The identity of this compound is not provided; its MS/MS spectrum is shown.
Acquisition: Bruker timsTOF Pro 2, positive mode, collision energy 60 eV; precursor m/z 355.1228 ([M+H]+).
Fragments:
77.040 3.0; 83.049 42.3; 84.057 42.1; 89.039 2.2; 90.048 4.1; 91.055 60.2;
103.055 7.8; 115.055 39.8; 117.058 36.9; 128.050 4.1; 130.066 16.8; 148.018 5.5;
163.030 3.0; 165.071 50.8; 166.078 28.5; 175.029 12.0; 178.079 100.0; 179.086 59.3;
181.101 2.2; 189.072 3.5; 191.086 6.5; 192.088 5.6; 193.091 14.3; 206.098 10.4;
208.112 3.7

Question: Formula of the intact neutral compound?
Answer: C18H18N4O2S
Question: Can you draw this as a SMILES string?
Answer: c1(C2CN(S(=O)(=O)c3cnnn3C)Cc3ccccc32)ccccc1
